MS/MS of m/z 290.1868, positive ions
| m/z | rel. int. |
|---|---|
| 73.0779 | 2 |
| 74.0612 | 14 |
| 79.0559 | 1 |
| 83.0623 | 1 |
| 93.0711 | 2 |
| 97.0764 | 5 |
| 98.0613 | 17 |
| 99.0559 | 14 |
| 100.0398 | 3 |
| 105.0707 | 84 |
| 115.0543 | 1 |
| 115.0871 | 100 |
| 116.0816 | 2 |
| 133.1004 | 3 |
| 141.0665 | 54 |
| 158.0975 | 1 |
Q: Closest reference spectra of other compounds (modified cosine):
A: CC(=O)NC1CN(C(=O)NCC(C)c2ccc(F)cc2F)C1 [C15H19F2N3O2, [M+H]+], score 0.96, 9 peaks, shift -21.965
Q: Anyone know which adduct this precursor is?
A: [M+H]+
Q: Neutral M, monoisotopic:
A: 289.1790
Q: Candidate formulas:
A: C9H23N9S (-0.7 ppm), C16H23N3O2 (+1.7 ppm), C15H28ClNO2 (-4.6 ppm), C11H24ClN7 (+4.7 ppm), C9H20FN9O (+7.1 ppm); 9 CHNOPSFCl formulas within 10 ppm
Q: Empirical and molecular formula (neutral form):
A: C16H23N3O2
Q: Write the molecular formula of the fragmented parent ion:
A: C16H24N3O2+
Q: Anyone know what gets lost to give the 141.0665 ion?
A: C10H15N
Q: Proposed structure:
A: CC(=O)NC1CN(C(=O)NCC(C)c2cccc(C)c2)C1
Q: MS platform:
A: Bruker timsTOF Pro 2
Q: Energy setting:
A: 40 eV
Q: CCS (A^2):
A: 168.3
